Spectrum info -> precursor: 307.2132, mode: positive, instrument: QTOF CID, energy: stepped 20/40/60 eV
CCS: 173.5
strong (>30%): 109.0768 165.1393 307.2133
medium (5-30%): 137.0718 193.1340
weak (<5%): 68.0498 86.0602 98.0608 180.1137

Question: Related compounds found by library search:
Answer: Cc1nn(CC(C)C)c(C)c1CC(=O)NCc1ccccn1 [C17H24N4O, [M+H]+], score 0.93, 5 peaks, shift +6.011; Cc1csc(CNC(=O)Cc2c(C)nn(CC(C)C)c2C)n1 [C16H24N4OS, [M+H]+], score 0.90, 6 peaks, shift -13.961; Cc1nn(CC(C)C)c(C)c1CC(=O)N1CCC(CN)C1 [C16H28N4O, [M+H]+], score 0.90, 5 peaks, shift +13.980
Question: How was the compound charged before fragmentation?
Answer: [M+H]+
Question: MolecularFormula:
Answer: C16H26N4O2
Question: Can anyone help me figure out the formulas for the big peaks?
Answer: 193.1340 C11H17N2O+, 165.1393 C10H17N2+, 137.0718 C7H9N2O+, 109.0768 C6H9N2+, 98.0608 C5H8NO+, 68.0498 C4H6N+
Question: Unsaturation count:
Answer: 6
Question: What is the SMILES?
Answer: Cc1nn(CC(C)C)c(C)c1CC(=O)N1CCNC(=O)CC1
